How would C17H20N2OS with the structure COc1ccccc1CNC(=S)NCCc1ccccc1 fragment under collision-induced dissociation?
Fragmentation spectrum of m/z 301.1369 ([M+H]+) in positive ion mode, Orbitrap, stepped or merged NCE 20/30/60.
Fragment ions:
91.054(60) [C7H7+];
93.070(11) [C7H9+];
105.069(5) [C8H9+];
109.064(15) [C7H9O+];
119.060(9);
121.064(100) [C8H9O+];
122.096(3) [C8H12N+];
301.137(7) [C17H21N2OS+]
